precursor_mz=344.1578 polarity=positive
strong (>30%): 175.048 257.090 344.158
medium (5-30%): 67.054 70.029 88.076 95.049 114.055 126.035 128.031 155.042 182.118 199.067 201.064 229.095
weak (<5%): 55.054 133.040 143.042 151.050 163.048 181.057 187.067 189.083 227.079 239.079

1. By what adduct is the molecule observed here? [M+H]+
2. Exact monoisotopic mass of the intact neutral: 343.1508
3. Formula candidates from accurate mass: C14H17N9O2 (0.0 ppm), C10H22FN5O7 (+0.6 ppm), C16H20F3N3O2 (-0.7 ppm), C12H30N3O2PS2 (-3.4 ppm), C13H30ClN3OS2 (-4.0 ppm); 26 CHNOPSFCl formulas within 5 ppm
4. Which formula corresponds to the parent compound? C16H20F3N3O2
5. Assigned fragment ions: 257.090 C12H12F3N2O+, 229.095 C11H12F3N2+, 201.064 C9H8F3N2+, 182.118 C10H16NO2+, 175.048 C7H6F3N2+, 128.031 C6H4F2N+, 88.076 C4H10NO+, 67.054 C5H7+
6. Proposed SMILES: O=C(C1CCN(c2ncccc2C(F)(F)F)CC1)N1CCOCC1
7. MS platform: Orbitrap ID-X
8. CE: merged NCE 20/30/60
